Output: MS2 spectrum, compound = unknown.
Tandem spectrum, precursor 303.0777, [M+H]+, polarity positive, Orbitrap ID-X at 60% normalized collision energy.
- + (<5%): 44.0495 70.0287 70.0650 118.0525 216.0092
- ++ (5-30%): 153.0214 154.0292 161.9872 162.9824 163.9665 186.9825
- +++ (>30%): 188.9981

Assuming [M+H]+, what neutral mass results? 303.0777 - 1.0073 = 302.0704 Da.
32 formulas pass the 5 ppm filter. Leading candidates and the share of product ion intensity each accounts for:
C12H16Cl2N4O +1.0 ppm, 100%
C11H16ClN4O2P +1.6 ppm, 100%
C10H12ClFN6O2 +3.3 ppm, 100%
C9H12FN6O3P +3.9 ppm, 100%
Coverage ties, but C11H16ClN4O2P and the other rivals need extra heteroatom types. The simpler C12H16Cl2N4O is right (+1.0 ppm; RDBE 6).
Working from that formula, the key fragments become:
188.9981 C7H7Cl2N2+, loss of C5H10N2O
186.9825 C7H5Cl2N2+, loss of C5H12N2O
162.9824 C5H5Cl2N2+, loss of C7H12N2O
153.0214 C7H6ClN2+, loss of C5H11ClN2O
70.0287 C3H4NO+, loss of C9H13Cl2N3
Fragment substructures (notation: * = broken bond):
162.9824 *N(*)c1ncc(Cl)cc1Cl
70.0287 *C(=O)NCC
Record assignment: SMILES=CCNC(=O)N1CCN(c2ncc(Cl)cc2Cl)CC1; formula=C12H16Cl2N4O
